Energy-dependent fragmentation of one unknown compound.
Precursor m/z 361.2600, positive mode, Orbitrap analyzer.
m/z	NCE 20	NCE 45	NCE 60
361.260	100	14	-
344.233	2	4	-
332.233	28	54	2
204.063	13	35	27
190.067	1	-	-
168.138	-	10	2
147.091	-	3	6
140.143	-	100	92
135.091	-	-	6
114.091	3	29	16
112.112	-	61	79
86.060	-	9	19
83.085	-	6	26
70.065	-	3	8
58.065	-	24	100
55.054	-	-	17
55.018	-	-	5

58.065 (C3H8N+) becomes the base peak at high energy, while 361.260 (C20H33N4O2+) holds that role at low energy.
Q: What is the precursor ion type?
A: [M+H]+
Q: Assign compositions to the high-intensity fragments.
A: 332.233 C19H30N3O2+, 140.143 C9H18N+, 114.091 C6H12NO+, 112.112 C7H14N+, 86.060 C4H8NO+, 83.085 C6H11+, 58.065 C3H8N+, 55.054 C4H7+
Q: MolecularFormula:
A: C20H32N4O2
Q: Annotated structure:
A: CC(C(=O)N(C)C1CCCCC1)n1cnc2c1CCNC21CCOCC1
